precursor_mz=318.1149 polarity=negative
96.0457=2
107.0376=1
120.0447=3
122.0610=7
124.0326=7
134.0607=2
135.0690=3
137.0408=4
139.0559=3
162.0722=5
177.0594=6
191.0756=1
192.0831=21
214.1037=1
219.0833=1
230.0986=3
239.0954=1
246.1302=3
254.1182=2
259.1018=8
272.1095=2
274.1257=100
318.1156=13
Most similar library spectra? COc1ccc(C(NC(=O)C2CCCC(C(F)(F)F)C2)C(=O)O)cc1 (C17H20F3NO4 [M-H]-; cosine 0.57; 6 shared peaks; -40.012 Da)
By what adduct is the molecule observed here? [M-H]-
What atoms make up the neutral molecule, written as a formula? C17H18FNO4
What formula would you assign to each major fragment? 274.1257 C16H17FNO2-, 259.1018 C15H14FNO2-, 192.0831 C11H11FNO-, 124.0326 C7H5FO-, 122.0610 C7H8NO-
Canonical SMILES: COc1ccc(C2CCCN2Cc2ccoc2C(=O)O)cc1F
MS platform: Bruker timsTOF Pro 2
CE: 20 eV
CCS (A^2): 175.6
